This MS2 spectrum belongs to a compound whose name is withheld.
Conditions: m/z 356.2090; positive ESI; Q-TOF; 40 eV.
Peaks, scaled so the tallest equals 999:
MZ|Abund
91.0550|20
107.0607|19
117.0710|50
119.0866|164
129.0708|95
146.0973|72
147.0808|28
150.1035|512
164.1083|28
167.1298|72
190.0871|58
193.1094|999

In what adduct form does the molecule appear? [M+H]+. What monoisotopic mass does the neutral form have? 355.2008. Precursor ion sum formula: C19H26N5O2+. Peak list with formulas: 193.1094 C9H13N4O+, 167.1298 C8H15N4+, 150.1035 C8H12N3+, 129.0708 C10H9+, 119.0866 C9H11+. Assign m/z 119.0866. C9H11+. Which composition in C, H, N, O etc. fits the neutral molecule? C19H25N5O2. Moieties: alcohol; aniline nitrogen; urea; benzene ring; pyrimidine. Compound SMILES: Cc1cc(CNC(=O)N2CCc3ccccc3C2CO)nc(N(C)C)n1.
